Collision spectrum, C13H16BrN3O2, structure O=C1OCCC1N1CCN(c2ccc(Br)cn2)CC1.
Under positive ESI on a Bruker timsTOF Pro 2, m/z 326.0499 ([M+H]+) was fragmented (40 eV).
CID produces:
Low abundance at m/z 72.045 100.076 120.068 128.071.
Less abundant at m/z 100.040 119.061 155.945 172.972 196.972 225.003.
Abundant at m/z 198.987.
